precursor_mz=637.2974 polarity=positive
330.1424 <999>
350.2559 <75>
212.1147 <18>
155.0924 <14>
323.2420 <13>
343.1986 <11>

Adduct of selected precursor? [2M+Na]+
Give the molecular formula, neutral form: C15H21N3O4
Anyone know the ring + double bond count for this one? 7
Instrument: Bruker timsTOF Pro 2
Which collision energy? stepped 20/40/60 eV
Collision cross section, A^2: 247.8
